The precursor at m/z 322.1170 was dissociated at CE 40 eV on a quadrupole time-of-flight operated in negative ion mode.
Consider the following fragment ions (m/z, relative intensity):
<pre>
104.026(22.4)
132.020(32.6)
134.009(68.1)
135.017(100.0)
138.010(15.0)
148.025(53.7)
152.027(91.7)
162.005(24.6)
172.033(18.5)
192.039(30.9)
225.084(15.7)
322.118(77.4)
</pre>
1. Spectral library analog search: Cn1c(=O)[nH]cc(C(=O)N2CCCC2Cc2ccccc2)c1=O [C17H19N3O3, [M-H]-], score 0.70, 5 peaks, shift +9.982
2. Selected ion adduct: [M-H]-
3. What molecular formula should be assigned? C16H16F3N3O
4. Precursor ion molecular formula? C16H15F3N3O-
5. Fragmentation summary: 152.027 C6H3FN3O-; 135.017 C4H2F3N2-; 134.009 C4HF3N2-
6. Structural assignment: CN(CC1(c2ccccc2)CC1)C(=O)c1nc[nH]c1C(F)(F)F
